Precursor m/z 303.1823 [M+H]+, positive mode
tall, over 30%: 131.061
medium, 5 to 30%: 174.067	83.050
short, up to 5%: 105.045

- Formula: C16H22N4O2
- Does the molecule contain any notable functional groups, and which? urea, pyridine, imidazole
- Deduced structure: C(NC(=O)N(CC)CC1CCOC1)c1cn2ccccc2n1
- Which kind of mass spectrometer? Bruker timsTOF Pro 2
- CE: 40 eV
- CCS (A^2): 170.3
